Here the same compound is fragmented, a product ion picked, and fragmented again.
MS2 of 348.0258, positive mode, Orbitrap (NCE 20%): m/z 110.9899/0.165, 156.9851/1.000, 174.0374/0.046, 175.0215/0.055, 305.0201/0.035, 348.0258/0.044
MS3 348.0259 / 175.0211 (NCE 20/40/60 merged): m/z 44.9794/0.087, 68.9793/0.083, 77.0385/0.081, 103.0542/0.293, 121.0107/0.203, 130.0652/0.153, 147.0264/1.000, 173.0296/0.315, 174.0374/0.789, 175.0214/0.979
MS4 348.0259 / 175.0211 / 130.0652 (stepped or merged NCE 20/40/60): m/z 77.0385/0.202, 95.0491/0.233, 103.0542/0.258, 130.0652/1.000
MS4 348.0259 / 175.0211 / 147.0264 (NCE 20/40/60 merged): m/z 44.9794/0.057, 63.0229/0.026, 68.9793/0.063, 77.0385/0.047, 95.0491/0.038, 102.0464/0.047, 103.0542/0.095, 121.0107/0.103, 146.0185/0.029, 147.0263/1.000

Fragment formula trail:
C17H12ClFNO2S+, minus C7H5ClFNO gives C10H7OS+, minus CO gives C9H7S+
1. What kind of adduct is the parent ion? [M+H-H2O]+
2. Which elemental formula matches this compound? C17H13ClFNO3S
3. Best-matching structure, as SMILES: O=C(NCC(O)c1ccc(-c2ccsc2)o1)c1c(F)cccc1Cl
